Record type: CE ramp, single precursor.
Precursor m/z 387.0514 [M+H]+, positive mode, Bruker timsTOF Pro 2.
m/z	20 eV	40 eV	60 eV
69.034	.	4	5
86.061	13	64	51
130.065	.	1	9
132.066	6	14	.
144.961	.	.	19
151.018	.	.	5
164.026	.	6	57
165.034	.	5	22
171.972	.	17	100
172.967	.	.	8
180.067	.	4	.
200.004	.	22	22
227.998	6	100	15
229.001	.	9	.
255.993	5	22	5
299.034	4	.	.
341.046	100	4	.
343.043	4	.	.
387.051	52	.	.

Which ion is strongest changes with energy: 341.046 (C15H15Cl2N2O3+) at the low end, 171.972 (C7H4Cl2N+) at the high end.
Which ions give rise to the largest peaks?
341.046 C15H15Cl2N2O3+, 255.993 C11H8Cl2NO2+, 227.998 C10H8Cl2NO+, 200.004 C9H8Cl2N+, 171.972 C7H4Cl2N+, 164.026 C9H7ClN+, 144.961 C6H3Cl2+, 132.066 C5H10NO3+
Formula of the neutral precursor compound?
C16H16Cl2N2O5
What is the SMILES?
O=C(O)C1CN(C(=O)C2CCN(c3cc(Cl)ccc3Cl)C2=O)CCO1
What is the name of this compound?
4-[1-(2,5-dichlorophenyl)-2-oxopyrrolidine-3-carbonyl]morpholine-2-carboxylic acid
